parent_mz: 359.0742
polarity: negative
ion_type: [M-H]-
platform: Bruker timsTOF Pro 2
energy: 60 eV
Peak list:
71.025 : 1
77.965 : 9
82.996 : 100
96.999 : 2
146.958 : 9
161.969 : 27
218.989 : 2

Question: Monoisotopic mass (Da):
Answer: 360.0814
Question: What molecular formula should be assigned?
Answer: C14H20N2O5S2
Question: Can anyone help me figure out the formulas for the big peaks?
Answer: 161.969 C4H4NO2S2-, 82.996 C4H3S-, 77.965 NO2S-
Question: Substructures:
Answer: carboxylic acid; amide; sulfonamide; thiophene
Question: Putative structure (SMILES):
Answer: C1CCCC(CC(=O)O)(NC(=O)CNS(=O)(=O)c2cccs2)C1
